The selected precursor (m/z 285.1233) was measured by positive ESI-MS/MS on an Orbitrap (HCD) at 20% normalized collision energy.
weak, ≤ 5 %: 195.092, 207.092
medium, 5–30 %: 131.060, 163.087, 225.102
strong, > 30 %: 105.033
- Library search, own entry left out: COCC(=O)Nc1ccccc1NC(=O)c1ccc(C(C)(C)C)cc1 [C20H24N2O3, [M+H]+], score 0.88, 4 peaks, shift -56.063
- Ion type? [M+H]+
- Candidate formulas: C16H16N2O3 (-0.2 ppm), C8H18ClFN6O2 (-1.3 ppm), C8H20N4O5S (+2.1 ppm), C9H22ClN4O2P (-3.1 ppm); 16 CHNOPSFCl formulas within 5 ppm
- Elemental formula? C16H16N2O3
- Note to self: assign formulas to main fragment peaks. 225.102 C14H13N2O+; 207.092 C14H11N2+; 163.087 C9H11N2O+; 131.060 C8H7N2+; 105.033 C7H5O+
- Translate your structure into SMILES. COCC(=O)Nc1ccccc1NC(=O)c1ccccc1
- Record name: N-[2-(2-methoxyacetamido)phenyl]benzamide
